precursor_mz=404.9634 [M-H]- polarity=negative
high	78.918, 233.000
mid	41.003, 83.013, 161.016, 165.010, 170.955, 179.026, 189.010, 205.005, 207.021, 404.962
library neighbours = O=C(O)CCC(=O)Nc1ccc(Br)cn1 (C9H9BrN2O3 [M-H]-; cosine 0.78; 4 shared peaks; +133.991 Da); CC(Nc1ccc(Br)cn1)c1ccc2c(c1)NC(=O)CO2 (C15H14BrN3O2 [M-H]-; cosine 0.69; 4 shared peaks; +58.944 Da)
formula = C17H12BrClN2O3
fragments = 233.000 C12H6ClO3-; 161.016 C10H6Cl-; 78.918 Br-
diagnostic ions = 78.918 = bromide
smiles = CC(=O)C1=C(O)C(=O)N(c2ccc(Br)cn2)C1c1ccc(Cl)cc1
instrument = Orbitrap ID-X, MSn scans merged into one pseudo-MS2
collision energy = merged NCE 20/30/40/60
